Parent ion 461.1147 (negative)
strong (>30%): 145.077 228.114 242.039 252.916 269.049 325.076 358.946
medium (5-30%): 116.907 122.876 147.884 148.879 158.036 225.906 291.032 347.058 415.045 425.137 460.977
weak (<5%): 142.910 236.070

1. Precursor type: [M+Cl]-
2. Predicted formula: C22H23ClN4O3
3. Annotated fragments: 425.137 C22H22ClN4O3-, 228.114 C13H14N3O-
4. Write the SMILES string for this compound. COc1ccc(NC(=O)Cn2c(Nc3cc(C)cc(C)c3)nc(C)cc2=O)cc1Cl
5. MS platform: Orbitrap ID-X, MSn scans merged into one pseudo-MS2
6. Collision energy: stepped or merged NCE 15/20/40/60
